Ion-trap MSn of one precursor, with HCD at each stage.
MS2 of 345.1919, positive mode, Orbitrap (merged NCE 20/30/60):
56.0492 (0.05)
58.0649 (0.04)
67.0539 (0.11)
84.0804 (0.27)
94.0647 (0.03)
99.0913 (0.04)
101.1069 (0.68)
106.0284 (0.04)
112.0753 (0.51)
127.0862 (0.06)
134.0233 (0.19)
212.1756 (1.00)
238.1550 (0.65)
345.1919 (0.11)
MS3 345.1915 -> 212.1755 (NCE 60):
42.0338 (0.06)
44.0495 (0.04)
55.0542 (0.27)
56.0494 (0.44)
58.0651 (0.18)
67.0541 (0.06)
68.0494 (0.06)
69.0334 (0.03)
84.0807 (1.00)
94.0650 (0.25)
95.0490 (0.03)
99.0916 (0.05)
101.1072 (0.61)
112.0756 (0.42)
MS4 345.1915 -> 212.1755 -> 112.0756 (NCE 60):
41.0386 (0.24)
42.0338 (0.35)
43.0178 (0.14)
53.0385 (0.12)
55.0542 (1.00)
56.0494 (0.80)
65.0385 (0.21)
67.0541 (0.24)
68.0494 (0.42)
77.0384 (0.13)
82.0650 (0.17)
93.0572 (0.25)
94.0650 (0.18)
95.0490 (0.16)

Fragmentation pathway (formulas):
C18H25N4O3+ -(C7H3NO2)-> C11H22N3O+ -(C5H12N2)-> C6H10NO+
Question: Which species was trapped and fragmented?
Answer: [M+H]+
Question: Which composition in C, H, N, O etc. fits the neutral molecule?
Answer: C18H24N4O3
Question: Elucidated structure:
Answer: CN1CCN(C(=O)C2CCN(C(=O)c3cc4occc4[nH]3)CC2)CC1
